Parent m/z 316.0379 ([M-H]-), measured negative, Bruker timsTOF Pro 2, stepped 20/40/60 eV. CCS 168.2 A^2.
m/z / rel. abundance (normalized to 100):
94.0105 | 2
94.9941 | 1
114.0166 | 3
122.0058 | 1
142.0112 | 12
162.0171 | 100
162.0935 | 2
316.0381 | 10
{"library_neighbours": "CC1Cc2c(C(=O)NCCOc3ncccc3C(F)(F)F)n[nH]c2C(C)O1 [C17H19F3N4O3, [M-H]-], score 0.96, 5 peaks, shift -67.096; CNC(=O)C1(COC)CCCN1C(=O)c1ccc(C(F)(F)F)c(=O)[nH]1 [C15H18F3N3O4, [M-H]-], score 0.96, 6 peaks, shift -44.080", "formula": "C12H10F3N3O2S", "fragments": "162.0171 C6H3F3NO-; 142.0112 C6H2F2NO-", "smiles": "CC(=O)Nc1nc(Cn2cccc(C(F)(F)F)c2=O)cs1", "name": "N-(4-{[2-oxo-3-(trifluoromethyl)-1,2-dihydropyridin-1-yl]methyl}-1,3-thiazol-2-yl)acetamide"}
